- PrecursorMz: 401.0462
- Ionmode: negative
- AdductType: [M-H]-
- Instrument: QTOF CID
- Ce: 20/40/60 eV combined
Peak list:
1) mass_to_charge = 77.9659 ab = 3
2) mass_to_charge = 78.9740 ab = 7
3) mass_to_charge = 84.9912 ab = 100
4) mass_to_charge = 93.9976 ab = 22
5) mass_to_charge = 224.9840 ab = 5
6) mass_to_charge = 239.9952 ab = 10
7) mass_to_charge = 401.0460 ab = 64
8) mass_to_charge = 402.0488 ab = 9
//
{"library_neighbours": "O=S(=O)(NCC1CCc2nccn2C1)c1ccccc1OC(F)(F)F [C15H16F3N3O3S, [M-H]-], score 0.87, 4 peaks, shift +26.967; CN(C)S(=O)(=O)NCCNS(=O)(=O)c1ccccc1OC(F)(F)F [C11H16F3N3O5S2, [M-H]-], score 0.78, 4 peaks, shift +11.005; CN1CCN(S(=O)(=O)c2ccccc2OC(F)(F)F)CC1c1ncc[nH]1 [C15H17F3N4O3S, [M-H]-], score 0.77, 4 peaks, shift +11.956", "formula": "C13H17F3N2O5S2", "fragments": "239.9952 C7H5F3NO3S-; 224.9840 C7H4F3O3S-; 93.9976 CH4NO2S-; 84.9912 CF3O-; 78.9740 HNO2S-", "groups": "sulfonamide, benzene ring, piperidine, trifluoromethyl", "smiles": "CS(=O)(=O)NC1CCCN(S(=O)(=O)c2ccccc2OC(F)(F)F)C1", "name": "N-{1-[2-(trifluoromethoxy)benzenesulfonyl]piperidin-3-yl}methanesulfonamide"}
